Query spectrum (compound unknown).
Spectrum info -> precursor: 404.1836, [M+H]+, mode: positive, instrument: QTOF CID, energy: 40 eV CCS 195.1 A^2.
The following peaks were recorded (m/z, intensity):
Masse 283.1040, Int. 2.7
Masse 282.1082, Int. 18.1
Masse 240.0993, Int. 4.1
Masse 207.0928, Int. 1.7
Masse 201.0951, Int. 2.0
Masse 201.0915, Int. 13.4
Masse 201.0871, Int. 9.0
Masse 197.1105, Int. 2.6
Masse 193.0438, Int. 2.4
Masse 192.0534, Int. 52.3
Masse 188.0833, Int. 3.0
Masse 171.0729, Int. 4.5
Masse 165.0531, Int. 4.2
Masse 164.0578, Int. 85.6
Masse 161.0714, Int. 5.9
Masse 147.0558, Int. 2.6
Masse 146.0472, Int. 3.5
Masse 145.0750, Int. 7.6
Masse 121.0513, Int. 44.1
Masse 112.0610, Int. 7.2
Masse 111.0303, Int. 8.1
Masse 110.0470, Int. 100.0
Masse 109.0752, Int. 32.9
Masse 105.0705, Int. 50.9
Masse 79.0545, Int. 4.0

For [M+H]+ the neutral molecule weighs 404.1836 - 1.0073 = 403.1763.
A 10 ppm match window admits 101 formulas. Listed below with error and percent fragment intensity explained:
C18H22FN7O3 -1.2 ppm, 99%
C21H21N7O2 +1.6 ppm, 99%
C13H22F5N7O2 +2.0 ppm, 95%
C19H26N5O3P -2.5 ppm, 99%
Coverage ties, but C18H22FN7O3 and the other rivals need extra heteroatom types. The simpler C21H21N7O2 is right (+1.6 ppm; RDBE 15).
Working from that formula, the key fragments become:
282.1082 C13H12N7O+, loss of C8H10O
161.0714 C9H9N2O+, loss of C12H13N5O
145.0750 C9H9N2+, loss of C12H13N5O2
110.0470 C3H4N5+, loss of C18H18N2O2
109.0752 C6H9N2+, loss of C15H13N5O2
105.0705 C8H9+, loss of C13H13N7O2
79.0545 C6H7+, loss of C15H15N7O2
Each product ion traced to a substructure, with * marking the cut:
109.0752 *Nc1ccc(N*)cc1
105.0705 *C(C)c1ccccc1
79.0545 *c1ccccc1
Structure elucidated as c1cccc(C(C)Nc2ccc(NC(=O)CCc3nc(-c4nnc[nH]4)no3)cc2)c1; its formula is C21H21N7O2.
